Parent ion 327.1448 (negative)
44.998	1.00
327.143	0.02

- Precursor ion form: [M+HCOO]-
- Formulas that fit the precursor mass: C15H22O5 (-0.4 ppm), C11H18F4N4 (-0.6 ppm), C9H23N4O4P (+3.2 ppm), C16H26S2 (-3.5 ppm), C12H23FO6 (-4.5 ppm); 10 CHNOPSFCl formulas within 5 ppm
- Neutral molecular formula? C15H22O5
- Looking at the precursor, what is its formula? C16H23O7-
- Chemotaxonomic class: Naphthofurans
- SMILES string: CC1(C)C(O)CCC2(C)C1C(O)C=C1COC(=O)C12O
- Instrument: Orbitrap ID-X
- Collision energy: NCE 20
